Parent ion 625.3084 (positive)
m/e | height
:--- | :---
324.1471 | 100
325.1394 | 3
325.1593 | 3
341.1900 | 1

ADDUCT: [2M+Na]+
FORMULA: C17H20FN3O
INSTRUMENT: Bruker timsTOF Pro 2
COLLISION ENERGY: 20/40/60 eV combined
CCS: 246.6
